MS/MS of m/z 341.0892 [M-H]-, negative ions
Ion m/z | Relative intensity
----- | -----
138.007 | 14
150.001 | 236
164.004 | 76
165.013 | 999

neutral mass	342.0962
candidate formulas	C14H16F2N4O2S (+0.8 ppm), C22H12F2N2 (-1.1 ppm), C15H19ClN2O5 (-5.2 ppm); 91 CHNOPSFCl formulas within 10 ppm
formula	C14H16F2N4O2S
fragments	165.013 C7H5N2OS-; 150.001 C7H4NOS-
smiles	O=C(Nc1cc(-c2cccs2)on1)NC1CCN(CC(F)F)C1
name	3-[1-(2,2-difluoroethyl)pyrrolidin-3-yl]-1-[5-(thiophen-2-yl)-1,2-oxazol-3-yl]urea
instrument	Bruker timsTOF Pro 2
collision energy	40 eV
ccs	186.0
